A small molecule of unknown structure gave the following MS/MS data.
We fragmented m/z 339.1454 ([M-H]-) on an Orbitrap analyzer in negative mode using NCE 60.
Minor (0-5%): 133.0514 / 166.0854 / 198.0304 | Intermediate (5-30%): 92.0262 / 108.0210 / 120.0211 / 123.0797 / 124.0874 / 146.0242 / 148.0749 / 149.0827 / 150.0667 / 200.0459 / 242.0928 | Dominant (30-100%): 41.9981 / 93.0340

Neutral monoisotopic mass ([M-H]-): 339.1454 + 1.0073 = 340.1527 Da
The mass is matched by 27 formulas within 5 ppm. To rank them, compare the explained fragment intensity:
C18H20N4O3 -2.5 ppm, 100%
C12H21N8O2P +0.5 ppm, 99%
C11H17FN10O2 +2.0 ppm, 99%
C9H22FN8O3P -2.9 ppm, 96%
C13H21ClN8O 0.0 ppm, 90%
Fragment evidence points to C18H20N4O3; deviation -2.5 ppm, 11 rings plus double bonds.
Working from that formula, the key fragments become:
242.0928 C13H12N3O2-, loss of C5H7NO
150.0667 C7H8N3O-, loss of C11H11NO2
149.0827 C7H9N4-, loss of C11H10O3
148.0749 C7H8N4-, loss of C11H11O3
146.0242 C8H4NO2-, loss of C10H15N3O
124.0874 C6H10N3-, loss of C12H9NO3
123.0797 C6H9N3-, loss of C12H10NO3
93.0340 C6H5O-, loss of C12H14N4O2
41.9981 CNO-, loss of C17H19N3O2; cyanate
Substructures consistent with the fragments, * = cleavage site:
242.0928 *Oc1ccc(C(=O)Nc2c(*)n[nH]c2C(C)C)cc1
150.0667 *c1c(C(N)=O)n[nH]c1C(C)C
146.0242 *COc1ccc(C(=O)N*)cc1
124.0874 *Nc1c(*)n[nH]c1C(C)C
Assigned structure C#CCCOc1ccc(C(=O)Nc2c(C(N)=O)n[nH]c2C(C)C)cc1; molecular formula C18H20N4O3.
Be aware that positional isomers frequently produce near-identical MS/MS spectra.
